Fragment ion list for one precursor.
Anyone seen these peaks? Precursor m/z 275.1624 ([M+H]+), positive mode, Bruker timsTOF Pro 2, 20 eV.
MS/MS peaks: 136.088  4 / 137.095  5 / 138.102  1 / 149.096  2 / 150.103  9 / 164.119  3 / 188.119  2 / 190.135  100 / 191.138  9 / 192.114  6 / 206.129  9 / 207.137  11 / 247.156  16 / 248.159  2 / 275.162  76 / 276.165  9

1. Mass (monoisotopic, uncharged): 274.1542
2. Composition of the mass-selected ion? C13H19N6O+
3. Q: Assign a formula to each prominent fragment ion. 206.129 C11H16N3O+, 190.135 C11H16N3+, 150.103 C8H12N3+
4. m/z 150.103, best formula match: C8H12N3+
5. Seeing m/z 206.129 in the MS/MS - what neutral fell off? C2H3N3
6. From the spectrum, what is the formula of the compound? C13H18N6O
7. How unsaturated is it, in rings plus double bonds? 8
8. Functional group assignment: alcohol, aniline nitrogen, pyrrolidine, pyrimidine
9. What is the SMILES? Cc1cc(N2CCC(O)(Cn3ccnn3)C2)nc(C)n1
